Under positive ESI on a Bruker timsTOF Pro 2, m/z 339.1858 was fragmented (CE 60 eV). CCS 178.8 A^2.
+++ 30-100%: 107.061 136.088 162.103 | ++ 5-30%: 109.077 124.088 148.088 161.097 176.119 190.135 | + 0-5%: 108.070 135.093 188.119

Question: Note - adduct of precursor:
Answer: [M+H]+
Question: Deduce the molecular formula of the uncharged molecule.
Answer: C16H26N4O2S
Question: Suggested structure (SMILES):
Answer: Cc1cc(C)nc(N2CCCC(S(=O)(=O)NC3CCCC3)C2)n1
